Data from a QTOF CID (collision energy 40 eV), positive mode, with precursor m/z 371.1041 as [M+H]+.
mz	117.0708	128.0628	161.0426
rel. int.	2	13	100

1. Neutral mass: 370.0963
2. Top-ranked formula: C17H17F3N2O2S
3. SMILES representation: CC(NC(=O)C1CCC(C(F)(F)F)NC1=O)c1cc2ccccc2s1
